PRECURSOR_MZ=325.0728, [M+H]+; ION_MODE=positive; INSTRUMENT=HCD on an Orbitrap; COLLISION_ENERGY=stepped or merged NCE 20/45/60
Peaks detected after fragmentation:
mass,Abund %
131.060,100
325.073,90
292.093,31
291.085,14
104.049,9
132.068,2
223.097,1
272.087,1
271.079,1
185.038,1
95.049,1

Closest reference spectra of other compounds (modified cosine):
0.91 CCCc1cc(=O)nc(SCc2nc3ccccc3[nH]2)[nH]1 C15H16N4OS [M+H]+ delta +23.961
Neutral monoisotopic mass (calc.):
324.0657
Candidate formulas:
C7H19F2N4O2PS2 (0.0 ppm), C14H11F3N4S (-0.4 ppm), C8H11ClF2N8O2 (-2.0 ppm), C7H15ClF2N4O6 (+2.2 ppm), C9H20ClF2N2O2PS (+4.8 ppm); 49 CHNOPSFCl formulas within 5 ppm
Candidate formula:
C14H11F3N4S
Give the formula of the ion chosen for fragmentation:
C14H12F3N4S+
Deduced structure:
c1(CSc2nc(C)cc(C(F)(F)F)n2)nc2ccccc2[nH]1
